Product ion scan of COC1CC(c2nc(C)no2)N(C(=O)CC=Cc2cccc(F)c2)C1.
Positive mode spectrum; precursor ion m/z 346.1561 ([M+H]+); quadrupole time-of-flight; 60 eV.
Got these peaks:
68.0500 ... 100 <C4H6N+> | 83.0292 ... 5 | 84.0807 ... 5 <C5H10N+> | 89.0388 ... 3 | 94.0301 ... 3 | 100.0766 ... 33 <C5H10NO+> | 109.0457 ... 47 <C7H6F+> | 112.0758 ... 3 <C6H10NO+> | 115.0550 ... 85 | 133.0458 ... 44 <C9H6F+> | 135.0614 ... 70 <C9H8F+> | 145.0461 ... 5 <C10H6F+>
CCS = 184.0
